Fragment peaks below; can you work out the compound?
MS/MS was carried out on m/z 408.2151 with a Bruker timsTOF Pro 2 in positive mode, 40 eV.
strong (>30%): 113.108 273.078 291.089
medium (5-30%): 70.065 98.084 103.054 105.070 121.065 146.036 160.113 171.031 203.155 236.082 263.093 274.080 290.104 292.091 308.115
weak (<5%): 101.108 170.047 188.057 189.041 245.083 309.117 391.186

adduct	[M+H]+
formula	C21H25N7O2
name	N7-[2-(4-methylpiperazin-1-yl)-1-phenylethyl]pyrazolo[1,5-a]pyrimidine-3,7-dicarboxamide
smiles	CN1CCN(CC(NC(=O)c2ccnc3c(C(N)=O)cnn23)c2ccccc2)CC1
